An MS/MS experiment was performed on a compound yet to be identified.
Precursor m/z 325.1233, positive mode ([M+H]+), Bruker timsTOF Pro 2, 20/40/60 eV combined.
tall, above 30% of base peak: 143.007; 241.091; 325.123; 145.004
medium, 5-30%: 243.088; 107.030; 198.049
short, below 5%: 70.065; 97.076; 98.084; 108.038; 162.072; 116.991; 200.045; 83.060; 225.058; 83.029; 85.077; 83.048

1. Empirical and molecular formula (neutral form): C15H18ClFN4O
2. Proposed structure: C(c1noc(C)n1)N1CCN(Cc2ccc(F)cc2Cl)CC1
